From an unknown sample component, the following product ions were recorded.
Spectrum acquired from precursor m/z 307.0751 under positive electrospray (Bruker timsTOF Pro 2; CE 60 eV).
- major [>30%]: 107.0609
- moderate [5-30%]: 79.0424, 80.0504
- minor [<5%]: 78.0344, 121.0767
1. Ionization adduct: [M+H]+
2. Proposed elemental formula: C14H14N2O4S
3. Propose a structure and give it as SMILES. CCN(c1cccnc1)S(=O)(=O)c1ccc2c(c1)OCO2
